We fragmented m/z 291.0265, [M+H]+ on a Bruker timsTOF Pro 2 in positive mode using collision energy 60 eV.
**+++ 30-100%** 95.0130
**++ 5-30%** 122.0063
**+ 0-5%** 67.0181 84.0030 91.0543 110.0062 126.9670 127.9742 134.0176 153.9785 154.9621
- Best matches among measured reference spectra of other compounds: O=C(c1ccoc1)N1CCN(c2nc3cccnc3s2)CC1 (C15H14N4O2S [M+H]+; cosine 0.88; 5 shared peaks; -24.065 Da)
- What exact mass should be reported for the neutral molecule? 290.0184
- Formula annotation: C13H10N2O2S2
- Give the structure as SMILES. Cc1nc(-c2cccs2)c(NC(=O)c2ccco2)s1
